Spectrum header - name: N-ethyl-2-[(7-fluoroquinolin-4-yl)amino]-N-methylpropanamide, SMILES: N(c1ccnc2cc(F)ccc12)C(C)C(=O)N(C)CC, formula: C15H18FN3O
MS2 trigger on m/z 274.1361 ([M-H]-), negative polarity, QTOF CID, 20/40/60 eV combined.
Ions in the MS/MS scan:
146.0412[9] = C9H5FN-
160.0574[26] = C10H7FN-
161.0529[10] = C9H6FN2-
172.0451[36] = C10H5FN2-
185.0537[4] = C11H6FN2-
187.0676[100] = C11H8FN2-
274.1360[83] = C15H17FN3O-
Collision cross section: 163.1
